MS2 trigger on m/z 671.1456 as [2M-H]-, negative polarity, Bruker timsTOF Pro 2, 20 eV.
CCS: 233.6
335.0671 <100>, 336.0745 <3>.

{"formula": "C13H15F3N2O3S", "precursor_ion": "C26H29F6N4O6S2-"}
